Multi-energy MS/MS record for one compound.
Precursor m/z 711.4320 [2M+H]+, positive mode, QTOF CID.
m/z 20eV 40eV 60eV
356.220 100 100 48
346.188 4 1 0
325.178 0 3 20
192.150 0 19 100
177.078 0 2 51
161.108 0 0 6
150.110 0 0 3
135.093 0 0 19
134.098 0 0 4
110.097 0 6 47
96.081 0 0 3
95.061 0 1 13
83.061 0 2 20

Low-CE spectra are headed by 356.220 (C18H26N7O+); high-CE spectra are headed by 192.150 (C11H18N3+).
- Interpreted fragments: 356.220 C18H26N7O+; 325.178 C17H21N6O+; 192.150 C11H18N3+; 177.078 C8H9N4O+; 135.093 C8H11N2+; 110.097 C7H12N+; 95.061 C5H7N2+; 83.061 C4H7N2+
- So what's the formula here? C18H25N7O
- Translate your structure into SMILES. Cc1noc2ncnc(N(C)CC3CCCN(C)C3c3cncn3C)c12
